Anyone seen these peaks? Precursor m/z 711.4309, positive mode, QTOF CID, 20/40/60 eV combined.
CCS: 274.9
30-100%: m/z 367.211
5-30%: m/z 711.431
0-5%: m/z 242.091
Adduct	[2M+Na]+
Formula	C19H28N4O2
Fragments	367.211 C19H28N4NaO2+
Smiles	Cc1c(C2CC2)n[nH]c1NC(=O)C1CC(=O)N(C2CCCCCC2)C1
